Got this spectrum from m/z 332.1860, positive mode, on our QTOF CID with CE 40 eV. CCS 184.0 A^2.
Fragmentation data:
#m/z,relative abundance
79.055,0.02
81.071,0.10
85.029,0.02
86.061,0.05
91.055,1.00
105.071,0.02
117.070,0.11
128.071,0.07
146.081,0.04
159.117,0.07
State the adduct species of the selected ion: [M+H]+. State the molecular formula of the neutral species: C19H25NO4. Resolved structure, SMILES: C1CC(c2ccccc2)CCC1C(=O)N1CCOC(CC(=O)O)C1.
